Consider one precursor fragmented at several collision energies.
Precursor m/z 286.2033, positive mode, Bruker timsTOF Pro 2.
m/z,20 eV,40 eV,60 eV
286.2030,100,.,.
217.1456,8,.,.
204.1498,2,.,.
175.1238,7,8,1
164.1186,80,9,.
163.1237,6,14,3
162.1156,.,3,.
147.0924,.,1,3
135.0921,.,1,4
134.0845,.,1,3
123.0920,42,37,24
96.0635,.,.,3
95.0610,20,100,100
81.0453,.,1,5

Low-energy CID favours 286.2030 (C16H24N5+), whereas high-energy CID favours 95.0610 (C5H7N2+).
Ion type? [M+H]+. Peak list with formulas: 164.1186 C9H14N3+, 163.1237 C10H15N2+, 123.0920 C7H11N2+, 95.0610 C5H7N2+. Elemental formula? C16H23N5. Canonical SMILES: Cn1nccc1CN1CCCC1c1nc2c([nH]1)CCCC2.
